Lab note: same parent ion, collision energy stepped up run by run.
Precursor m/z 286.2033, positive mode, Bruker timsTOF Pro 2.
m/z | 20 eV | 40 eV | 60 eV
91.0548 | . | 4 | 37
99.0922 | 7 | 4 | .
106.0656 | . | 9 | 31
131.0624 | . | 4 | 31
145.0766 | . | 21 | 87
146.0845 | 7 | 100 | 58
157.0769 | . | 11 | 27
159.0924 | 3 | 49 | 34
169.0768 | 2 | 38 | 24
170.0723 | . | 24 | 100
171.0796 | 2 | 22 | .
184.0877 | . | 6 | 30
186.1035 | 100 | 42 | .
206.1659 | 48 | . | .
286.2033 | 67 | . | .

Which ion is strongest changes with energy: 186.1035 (C11H12N3+) at the low end, 170.0723 (C10H8N3+) at the high end.
- What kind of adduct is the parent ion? [M+H]+
- Major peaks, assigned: 206.1659 C12H20N3+, 186.1035 C11H12N3+, 184.0877 C11H10N3+, 171.0796 C10H9N3+, 170.0723 C10H8N3+, 169.0768 C11H9N2+, 159.0924 C10H11N2+, 157.0769 C10H9N2+
- Formula: C16H23N5
- Connectivity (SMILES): CN1CCN(Cc2cccc(NCc3cc[nH]n3)c2)CC1
